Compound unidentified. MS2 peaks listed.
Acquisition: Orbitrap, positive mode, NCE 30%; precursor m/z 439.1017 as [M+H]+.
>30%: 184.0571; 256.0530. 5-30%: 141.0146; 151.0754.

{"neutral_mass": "438.0947", "formula": "C24H17ClF2N2O2", "name": "(R)-VU 6008667", "smiles": "Cc1cc(C23c4ccccc4C(=O)N2CCN3C(=O)c2ccc(F)c(F)c2)ccc1Cl"}
